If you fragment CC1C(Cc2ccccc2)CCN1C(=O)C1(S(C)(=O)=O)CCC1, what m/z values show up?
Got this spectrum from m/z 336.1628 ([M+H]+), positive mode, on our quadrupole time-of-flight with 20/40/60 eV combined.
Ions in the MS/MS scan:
71.0491 | 33 / 91.0546 | 81 "C7H7+" / 117.0703 | 100 "C9H9+"
159.1173 | 67 "C12H15+" / 161.0272 | 21 "C6H9O3S+" / 178.0535 | 39 "C6H12NO3S+"
190.0536 | 28 "C7H12NO3S+" / 336.1635 | 49 "C18H26NO3S+"
